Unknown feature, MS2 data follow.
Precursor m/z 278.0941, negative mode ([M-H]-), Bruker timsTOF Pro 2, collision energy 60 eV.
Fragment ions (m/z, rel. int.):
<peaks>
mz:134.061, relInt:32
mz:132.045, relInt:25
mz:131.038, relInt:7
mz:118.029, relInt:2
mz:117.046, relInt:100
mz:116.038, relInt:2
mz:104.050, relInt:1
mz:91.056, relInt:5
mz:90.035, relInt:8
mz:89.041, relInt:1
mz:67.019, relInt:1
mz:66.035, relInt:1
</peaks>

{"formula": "C16H13N3O2", "smiles": "O=C(Nc1cccc2c1CCO2)c1cnn2ccccc12"}
